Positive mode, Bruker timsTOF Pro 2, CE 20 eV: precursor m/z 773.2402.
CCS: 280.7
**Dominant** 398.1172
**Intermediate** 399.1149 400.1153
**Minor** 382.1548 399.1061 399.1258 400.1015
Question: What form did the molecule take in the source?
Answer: [2M+Na]+
Question: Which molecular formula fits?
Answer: C18H21N3O4S
Question: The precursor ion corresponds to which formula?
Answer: C36H42N6NaO8S2+
